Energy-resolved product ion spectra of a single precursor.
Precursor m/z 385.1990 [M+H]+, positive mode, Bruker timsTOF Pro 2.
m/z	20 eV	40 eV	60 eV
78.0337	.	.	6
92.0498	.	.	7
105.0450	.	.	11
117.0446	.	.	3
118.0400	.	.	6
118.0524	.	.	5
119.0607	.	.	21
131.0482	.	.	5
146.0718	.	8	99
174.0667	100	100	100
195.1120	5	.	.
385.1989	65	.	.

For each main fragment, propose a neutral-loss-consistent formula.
174.0667 C9H8N3O+; 146.0718 C8H8N3+; 119.0607 C7H7N2+; 105.0450 C6H5N2+
Which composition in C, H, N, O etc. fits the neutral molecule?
C19H24N6O3
Structure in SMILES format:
Cc1nn(C)c2ncc(C(=O)NCCCN3C(=O)NC4(CCCC4)C3=O)cc12
Common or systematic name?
N-(3-{2,4-dioxo-1,3-diazaspiro[4.4]nonan-3-yl}propyl)-1,3-dimethyl-1H-pyrazolo[3,4-b]pyridine-5-carboxamide
